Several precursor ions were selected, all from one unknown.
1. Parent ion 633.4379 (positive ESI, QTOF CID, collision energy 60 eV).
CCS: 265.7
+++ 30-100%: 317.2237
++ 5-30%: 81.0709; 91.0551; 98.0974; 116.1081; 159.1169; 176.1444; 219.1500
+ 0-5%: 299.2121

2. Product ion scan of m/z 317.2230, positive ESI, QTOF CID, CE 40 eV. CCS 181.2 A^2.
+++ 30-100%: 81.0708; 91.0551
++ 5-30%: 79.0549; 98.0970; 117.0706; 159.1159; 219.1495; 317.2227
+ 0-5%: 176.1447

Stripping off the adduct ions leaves 316.2153 from 633.4379 as [2M+H]+; 316.2157 from 317.2230 as [M+H]+.
{"formula": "C19H28N2O2", "fragments": "from the [M+H]+ precursor, 219.1495 C13H19N2O+; 98.0970 C6H12N+; 91.0551 C7H7+; 81.0708 C6H9+; 79.0549 C6H7+", "smiles": "OC1CCC(NC(=O)NC2CCC(Cc3ccccc3)C2)CC1"}
